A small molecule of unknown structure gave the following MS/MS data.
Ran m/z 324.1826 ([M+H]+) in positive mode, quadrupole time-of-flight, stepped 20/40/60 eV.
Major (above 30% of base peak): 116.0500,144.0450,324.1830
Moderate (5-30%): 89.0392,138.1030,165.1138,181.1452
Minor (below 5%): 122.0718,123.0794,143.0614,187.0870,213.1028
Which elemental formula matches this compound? C18H21N5O
Record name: 7-[8-methyl-3-(propan-2-yl)-5H,6H,7H,8H-[1,2,4]triazolo[4,3-a]pyrazine-7-carbonyl]-1H-indole
Elucidated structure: CC(C)c1nnc2n1CCN(C(=O)c1cccc3cc[nH]c13)C2C
